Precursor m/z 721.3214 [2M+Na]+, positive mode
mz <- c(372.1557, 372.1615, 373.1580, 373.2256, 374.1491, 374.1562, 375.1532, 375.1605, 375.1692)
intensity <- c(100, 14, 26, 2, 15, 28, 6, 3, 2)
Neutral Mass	349.1669
Formula	C17H24ClN5O
Instrument	Bruker timsTOF Pro 2
Collision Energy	40 eV
Ccs	263.7
